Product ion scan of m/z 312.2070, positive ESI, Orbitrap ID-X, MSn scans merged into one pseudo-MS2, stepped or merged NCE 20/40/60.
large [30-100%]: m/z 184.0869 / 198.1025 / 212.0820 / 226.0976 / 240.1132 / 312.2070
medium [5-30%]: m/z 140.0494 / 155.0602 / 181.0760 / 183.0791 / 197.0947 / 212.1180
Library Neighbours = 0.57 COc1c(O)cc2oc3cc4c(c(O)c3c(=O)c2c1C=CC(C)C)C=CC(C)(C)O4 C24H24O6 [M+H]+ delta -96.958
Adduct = [M+H]+
Candidate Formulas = C19H25N3O (-0.1 ppm), C11H27ClFN7 (-1.0 ppm), C11H29N5O3S (+2.0 ppm), C16H26FN3O2 (-3.8 ppm); 7 CHNOPSFCl formulas within 5 ppm
Formula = C19H25N3O
Precursor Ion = C19H26N3O+
Fragments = 240.1132 C14H14N3O+, 226.0976 C13H12N3O+, 212.1180 C13H14N3+, 212.0820 C12H10N3O+, 198.1025 C12H12N3+, 184.0869 C11H10N3+, 183.0791 C11H9N3+, 181.0760 C12H9N2+
Rdbe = 9
Class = Organoheterocyclic compounds > Pyridines and derivatives > 3-pyridinecarbonitriles
Smiles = CCCCCc1nc(N)c(C#N)c(-c2ccco2)c1CCCC
Name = 2-amino-5-butyl-4-(furan-2-yl)-6-pentylpyridine-3-carbonitrile
